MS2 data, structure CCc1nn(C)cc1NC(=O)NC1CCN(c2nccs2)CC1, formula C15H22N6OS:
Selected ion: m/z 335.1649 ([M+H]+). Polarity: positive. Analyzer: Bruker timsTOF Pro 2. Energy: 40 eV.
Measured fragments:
86.0071 = 30 (C3H4NS+); 95.0615 = 63 (C5H7N2+); 109.0770 = 53 (C6H9N2+); 113.0178 = 999 (C4H5N2S+); 124.0879 = 24 (C6H10N3+); 126.1035 = 202 (C6H12N3+); 139.0336 = 258 (C6H7N2S+); 152.0828 = 250 (C7H10N3O+); 167.0647 = 527 (C8H11N2S+); 184.0915 = 21 (C8H14N3S+); 210.0707 = 419 (C9H12N3OS+)
